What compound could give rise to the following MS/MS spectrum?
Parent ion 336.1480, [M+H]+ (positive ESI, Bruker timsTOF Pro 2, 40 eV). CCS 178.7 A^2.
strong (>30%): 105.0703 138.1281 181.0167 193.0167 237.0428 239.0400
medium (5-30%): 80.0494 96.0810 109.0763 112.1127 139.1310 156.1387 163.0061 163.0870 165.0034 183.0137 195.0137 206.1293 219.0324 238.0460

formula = C17H22ClN3O2
smiles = CC1CCN(CC(O)Cn2cnc3ccc(Cl)cc3c2=O)CC1
